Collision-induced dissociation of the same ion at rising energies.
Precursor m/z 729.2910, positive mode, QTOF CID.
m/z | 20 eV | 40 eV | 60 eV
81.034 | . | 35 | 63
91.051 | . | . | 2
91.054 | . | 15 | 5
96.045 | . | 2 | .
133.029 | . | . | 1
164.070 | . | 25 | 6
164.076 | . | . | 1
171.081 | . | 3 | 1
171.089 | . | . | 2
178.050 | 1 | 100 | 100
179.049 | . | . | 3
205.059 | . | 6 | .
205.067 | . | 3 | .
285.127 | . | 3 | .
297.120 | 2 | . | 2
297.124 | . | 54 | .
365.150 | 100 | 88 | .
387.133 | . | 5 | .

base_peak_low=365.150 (C21H21N2O4+); base_peak_high=178.050 (C9H8NO3+)
Question: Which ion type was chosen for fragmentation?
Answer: [2M+H]+
Question: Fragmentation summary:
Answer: 365.150 C21H21N2O4+, 297.124 C17H17N2O3+, 178.050 C9H8NO3+, 91.054 C7H7+, 81.034 C5H5O+
Question: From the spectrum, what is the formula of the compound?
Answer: C21H20N2O4
Question: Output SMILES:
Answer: NC(=O)COc1cccc(C(=O)N(Cc2ccccc2)Cc2ccco2)c1
